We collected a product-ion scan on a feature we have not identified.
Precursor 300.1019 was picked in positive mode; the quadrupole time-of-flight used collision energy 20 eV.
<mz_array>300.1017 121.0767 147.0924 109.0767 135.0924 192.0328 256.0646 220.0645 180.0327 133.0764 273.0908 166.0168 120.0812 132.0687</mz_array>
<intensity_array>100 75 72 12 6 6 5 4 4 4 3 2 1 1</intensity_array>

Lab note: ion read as [M+H]+, so M = 300.1019 - 1.0073 = 299.0946 Da.
Tolerance 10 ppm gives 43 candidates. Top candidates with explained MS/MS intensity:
C10H11F2N7O2 +1.3 ppm, 100%
C15H14ClN5 +2.8 ppm, 100%
C13H10FN7O +5.1 ppm, 100%
C13H18FN3S2 +6.7 ppm, 100%
C12H18ClN5S -8.4 ppm, 96%
Coverage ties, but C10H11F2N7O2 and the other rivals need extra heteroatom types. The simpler C15H14ClN5 is right (+2.8 ppm; RDBE 11).
Product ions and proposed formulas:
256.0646 C14H11ClN3+, loss of CH4N2
220.0645 C11H11ClN3+, loss of C4H4N2
192.0328 C9H7ClN3+, loss of C6H8N2
147.0924 C9H11N2+, loss of C6H4ClN3
135.0924 C8H11N2+, loss of C7H4ClN3
121.0767 C7H9N2+, loss of C8H6ClN3
109.0767 C6H9N2+, loss of C9H6ClN3
Structural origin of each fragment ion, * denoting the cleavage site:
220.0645 *C1CCCN(c2ccc(Cl)c(C#N)n2)C1
147.0924 *CCCC(C*)c1ccncn1
The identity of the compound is N#Cc1nc(N2CCCC(c3ccncn3)C2)ccc1Cl, formula C15H14ClN5.
